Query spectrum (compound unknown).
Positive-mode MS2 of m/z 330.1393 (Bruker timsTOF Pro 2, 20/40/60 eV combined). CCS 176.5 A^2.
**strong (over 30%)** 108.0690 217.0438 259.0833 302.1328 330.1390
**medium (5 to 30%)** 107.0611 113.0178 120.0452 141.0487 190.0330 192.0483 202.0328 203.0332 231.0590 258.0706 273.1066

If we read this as [M+H]+, the neutral should be 330.1393 - 1.0073 = 329.1320 Da.
formula_candidates=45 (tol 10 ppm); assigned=C16H19N5OS; error=+3.0 ppm; rdbe=10
Identify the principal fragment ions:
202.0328 C11H8NOS+, loss of C5H12N4
192.0483 C10H10NOS+, loss of C6H10N4
190.0330 C10H8NOS+, loss of C6H12N4
Product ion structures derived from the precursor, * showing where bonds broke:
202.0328 *CCOc1ccccc1-c1nc(*)cs1
192.0483 *COc1ccccc1-c1nc(*)cs1
190.0330 *COc1ccccc1-c1nc(*)cs1
Here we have 2-{4-[2-(2-propoxyphenyl)-1,3-thiazol-4-yl]-1H-1,2,3-triazol-1-yl}ethan-1-amine, C16H19N5OS, whose SMILES is CCCOc1ccccc1-c1nc(-c2cn(CCN)nn2)cs1.
